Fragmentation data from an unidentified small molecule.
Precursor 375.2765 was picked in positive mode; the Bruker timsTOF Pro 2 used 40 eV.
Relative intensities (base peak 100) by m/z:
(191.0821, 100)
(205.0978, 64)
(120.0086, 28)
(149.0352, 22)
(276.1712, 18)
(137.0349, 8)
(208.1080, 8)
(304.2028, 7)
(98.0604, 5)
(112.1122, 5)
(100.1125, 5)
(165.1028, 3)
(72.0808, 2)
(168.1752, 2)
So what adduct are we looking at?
[M+H]+
What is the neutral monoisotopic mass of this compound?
374.2682
Assign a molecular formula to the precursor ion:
C21H35N4O2+
Which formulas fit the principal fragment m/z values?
276.1712 C15H22N3O2+, 205.0978 C11H13N2O2+, 191.0821 C10H11N2O2+, 149.0352 C7H5N2O2+, 120.0086 C6H2NO2+
Give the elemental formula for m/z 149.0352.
C7H5N2O2+
How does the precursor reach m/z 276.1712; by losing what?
C6H13N
Molecular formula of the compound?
C21H34N4O2
Rings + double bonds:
7
Detected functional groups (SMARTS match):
amide; tertiary amine; piperidine; pyrrolidine
Molecular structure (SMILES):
CC1CCN(C(CNC(=O)c2c[nH]c(C(=O)N3CCCC3)c2)C(C)C)CC1
